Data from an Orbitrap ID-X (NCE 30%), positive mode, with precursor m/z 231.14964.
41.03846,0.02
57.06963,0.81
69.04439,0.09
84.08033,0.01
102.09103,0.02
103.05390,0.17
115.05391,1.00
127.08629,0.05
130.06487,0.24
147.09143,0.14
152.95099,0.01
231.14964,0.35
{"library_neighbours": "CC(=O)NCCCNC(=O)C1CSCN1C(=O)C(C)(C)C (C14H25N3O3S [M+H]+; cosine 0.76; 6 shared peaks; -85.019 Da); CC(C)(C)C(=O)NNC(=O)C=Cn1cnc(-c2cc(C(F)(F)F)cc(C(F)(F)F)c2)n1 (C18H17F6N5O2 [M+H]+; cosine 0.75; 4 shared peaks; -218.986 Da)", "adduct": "[M+H]+", "candidate_formulas": "C14H18N2O (+2.0 ppm), C11H19FN2O2 (-3.0 ppm)", "formula": "C14H18N2O", "precursor_ion": "C14H19N2O+", "fragments": "147.09143 C9H11N2+; 130.06487 C9H8N+; 127.08629 C6H11N2O+; 115.05391 C9H7+; 103.05390 C8H7+; 69.04439 C3H5N2+; 57.06963 C4H9+", "diagnostic_ions": "57.06963 = butyl cation", "smiles": "CC(C)(C)C(=O)N1N=CCC1c1ccccc1"}
